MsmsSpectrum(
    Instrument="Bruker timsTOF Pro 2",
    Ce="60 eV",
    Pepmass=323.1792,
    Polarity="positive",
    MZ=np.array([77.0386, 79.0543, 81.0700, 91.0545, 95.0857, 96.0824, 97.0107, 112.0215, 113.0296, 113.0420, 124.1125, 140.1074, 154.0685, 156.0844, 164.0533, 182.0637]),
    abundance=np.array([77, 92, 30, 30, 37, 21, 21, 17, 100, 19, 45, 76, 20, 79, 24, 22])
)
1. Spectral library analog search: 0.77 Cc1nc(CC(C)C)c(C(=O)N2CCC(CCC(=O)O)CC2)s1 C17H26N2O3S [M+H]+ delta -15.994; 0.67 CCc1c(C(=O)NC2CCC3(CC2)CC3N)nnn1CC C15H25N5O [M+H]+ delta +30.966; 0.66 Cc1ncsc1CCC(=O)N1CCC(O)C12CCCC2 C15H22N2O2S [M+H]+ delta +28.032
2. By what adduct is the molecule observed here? [M+H]+
3. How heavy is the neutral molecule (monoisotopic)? 322.1715
4. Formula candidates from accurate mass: C17H26N2O2S (+1.3 ppm), C14H27FN2O3S (-2.2 ppm), C13H22N8S (+9.7 ppm); 29 CHNOPSFCl formulas within 10 ppm
5. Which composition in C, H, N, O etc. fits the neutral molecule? C17H26N2O2S
6. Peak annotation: 156.0844 C8H14NS+; 140.1074 C8H14NO+; 113.0296 C5H7NS+; 79.0543 C6H7+; 77.0386 C6H5+
7. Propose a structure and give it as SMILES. Cc1nc(CC(C)C)c(C(=O)N2CC3CCCC(C2)C3O)s1
